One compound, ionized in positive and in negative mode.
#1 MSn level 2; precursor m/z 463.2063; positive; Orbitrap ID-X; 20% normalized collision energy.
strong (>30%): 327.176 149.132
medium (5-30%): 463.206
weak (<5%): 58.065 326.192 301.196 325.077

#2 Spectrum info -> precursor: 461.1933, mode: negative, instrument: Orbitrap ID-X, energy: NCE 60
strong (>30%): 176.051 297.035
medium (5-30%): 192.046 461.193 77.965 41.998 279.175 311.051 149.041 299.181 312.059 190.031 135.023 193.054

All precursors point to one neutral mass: 462.1990 from 463.2063 as [M+H]+; 462.2006 from 461.1933 as [M-H]-.
formula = C24H31FN2O4S
fragments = from the [M-H]- precursor, 311.051 C13H12FN2O4S-, 192.046 C10H7FNO2-, 176.051 C10H7FNO-, 77.965 NO2S-, 41.998 CNO-
smiles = O=C(NS(=O)(=O)N1CCC1)c1cc(C2CC2)c(OCC23CC4CC(CC(C4)C2)C3)cc1F
